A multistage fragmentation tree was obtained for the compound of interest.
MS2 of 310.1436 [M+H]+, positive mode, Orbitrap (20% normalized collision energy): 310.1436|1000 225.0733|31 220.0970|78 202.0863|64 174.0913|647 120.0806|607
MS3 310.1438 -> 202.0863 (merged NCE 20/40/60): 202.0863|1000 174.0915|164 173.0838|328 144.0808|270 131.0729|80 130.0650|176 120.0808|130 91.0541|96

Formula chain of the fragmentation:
C19H20NO3+ -(C7H8O)-> C12H12NO2+
1. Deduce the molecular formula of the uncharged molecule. C19H19NO3
2. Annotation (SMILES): Cc1ccc(OC(=O)C2CC(=O)N(c3ccc(C)cc3)C2)cc1
